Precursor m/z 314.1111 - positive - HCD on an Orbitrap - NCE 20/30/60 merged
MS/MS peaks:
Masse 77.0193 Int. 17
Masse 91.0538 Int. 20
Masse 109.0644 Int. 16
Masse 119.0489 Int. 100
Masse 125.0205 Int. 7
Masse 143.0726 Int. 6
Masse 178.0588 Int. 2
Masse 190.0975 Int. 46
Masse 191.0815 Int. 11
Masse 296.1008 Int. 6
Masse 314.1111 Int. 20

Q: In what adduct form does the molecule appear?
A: [M+H]+
Q: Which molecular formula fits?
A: C14H14F3N3O2
Q: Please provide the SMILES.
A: Cc1cccc(-c2nc(CNC(=O)CCC(F)(F)F)no2)c1
